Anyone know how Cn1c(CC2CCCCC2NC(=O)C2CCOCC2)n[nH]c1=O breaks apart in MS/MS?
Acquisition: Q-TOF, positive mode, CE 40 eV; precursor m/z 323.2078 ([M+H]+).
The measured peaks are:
# +++, > 30 %
194.1293 [C10H16N3O+]
# ++, 5–30 %
81.0704 [C6H9+] 85.0652 [C5H9O+] 112.0509 [C4H6N3O+] 114.0667 [C4H8N3O+] 211.1565 [C10H19N4O+]
# +, ≤ 5 %
113.0590 [C6H9O2+]
CCS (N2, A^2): 182.6
